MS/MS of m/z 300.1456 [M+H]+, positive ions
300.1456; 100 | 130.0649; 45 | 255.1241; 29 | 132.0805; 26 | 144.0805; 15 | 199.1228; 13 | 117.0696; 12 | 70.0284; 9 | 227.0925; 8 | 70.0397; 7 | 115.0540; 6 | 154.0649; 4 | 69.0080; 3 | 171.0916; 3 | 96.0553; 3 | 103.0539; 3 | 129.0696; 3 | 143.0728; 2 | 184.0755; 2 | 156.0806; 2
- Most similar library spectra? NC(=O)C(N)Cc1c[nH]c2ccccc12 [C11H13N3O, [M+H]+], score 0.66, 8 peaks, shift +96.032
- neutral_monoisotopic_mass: 299.1382
- Elemental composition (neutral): C15H17N5O2
- Note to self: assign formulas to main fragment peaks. 255.1241 C14H15N4O+; 144.0805 C10H10N+; 132.0805 C9H10N+; 130.0649 C9H8N+; 117.0696 C9H9+
- NEUTRAL_LOSSES: CH3NO (formamide (or NH3 + CO)) to 255.1241
- Output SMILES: CCn1nncc1C(=O)N1Cc2ccccc2CC1C(N)=O
- MS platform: Orbitrap ID-X
- Which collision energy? NCE 15/20/60 merged
